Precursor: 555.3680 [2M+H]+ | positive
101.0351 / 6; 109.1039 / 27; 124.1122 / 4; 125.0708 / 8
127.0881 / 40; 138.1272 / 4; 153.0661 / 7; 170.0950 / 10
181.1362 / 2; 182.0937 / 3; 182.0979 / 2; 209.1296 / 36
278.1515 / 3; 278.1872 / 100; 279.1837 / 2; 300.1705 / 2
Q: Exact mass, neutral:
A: 277.1790
Q: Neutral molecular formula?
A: C15H23N3O2
Q: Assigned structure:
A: C1N(C(=O)NC2CC23CCCCC3)CC(=O)N1C1CC1
Q: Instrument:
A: Bruker timsTOF Pro 2
Q: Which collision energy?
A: 40 eV
Q: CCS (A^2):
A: 247.4
